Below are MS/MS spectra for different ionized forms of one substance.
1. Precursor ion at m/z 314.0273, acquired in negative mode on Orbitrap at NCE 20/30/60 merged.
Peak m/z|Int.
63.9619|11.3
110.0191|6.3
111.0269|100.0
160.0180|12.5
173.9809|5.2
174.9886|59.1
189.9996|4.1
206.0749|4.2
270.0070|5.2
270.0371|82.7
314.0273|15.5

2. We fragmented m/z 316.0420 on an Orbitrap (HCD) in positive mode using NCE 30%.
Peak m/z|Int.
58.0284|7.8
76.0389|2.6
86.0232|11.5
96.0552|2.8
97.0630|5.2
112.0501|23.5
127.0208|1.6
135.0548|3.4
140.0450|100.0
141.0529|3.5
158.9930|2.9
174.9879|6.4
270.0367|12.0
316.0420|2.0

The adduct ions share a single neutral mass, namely 315.0346 from 314.0273 as [M-H]-, 315.0347 from 316.0420 as [M+H]+.
{"formula": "C11H13N3O4S2", "fragments": "from the [M+H]+ precursor, 270.0367 C10H12N3O2S2+; 174.9879 C6H7O2S2+; 140.0450 C5H6N3O2+; 112.0501 C4H6N3O+; 97.0630 C4H7N3+", "smiles": "Cc1cc(S(=O)(=O)Nc2cnn(CC(=O)O)c2)c(C)s1"}
